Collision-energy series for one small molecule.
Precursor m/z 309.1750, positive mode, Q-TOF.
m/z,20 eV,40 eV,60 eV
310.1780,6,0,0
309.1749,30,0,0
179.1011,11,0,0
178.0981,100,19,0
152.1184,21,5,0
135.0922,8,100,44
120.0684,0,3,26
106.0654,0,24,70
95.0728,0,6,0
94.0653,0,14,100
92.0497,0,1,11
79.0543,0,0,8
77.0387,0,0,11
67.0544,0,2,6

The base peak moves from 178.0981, C9H12N3O+, at the lowest energy to 94.0653, C6H8N+, at the highest.
What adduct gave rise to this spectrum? [M+H]+. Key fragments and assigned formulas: 178.0981 C9H12N3O+, 152.1184 C8H14N3+, 135.0922 C8H11N2+, 120.0684 C7H8N2+, 106.0654 C7H8N+, 94.0653 C6H8N+, 92.0497 C6H6N+, 77.0387 C6H5+. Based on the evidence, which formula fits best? C15H24N4OS. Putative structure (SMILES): CSC1CCC(NC(=O)NCc2cccc(N(C)C)n2)C1.
